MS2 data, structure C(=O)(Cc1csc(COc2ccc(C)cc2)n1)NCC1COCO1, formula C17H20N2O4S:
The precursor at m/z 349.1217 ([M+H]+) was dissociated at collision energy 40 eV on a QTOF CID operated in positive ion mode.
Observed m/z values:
s, above 30% of base peak:
111.0143 [C5H5NS+] 112.0220 [C5H6NS+] 138.0012 [C6H4NOS+] 139.0092 [C6H5NOS+] 140.0167 [C6H6NOS+] 197.0749 [C9H13N2OS+] 212.0622 218.0642 [C12H12NOS+]
m, 5-30%:
104.0713 [C4H10NO2+] 110.0066 [C5H4NS+] 179.0644 [C9H11N2S+]
CCS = 188.2
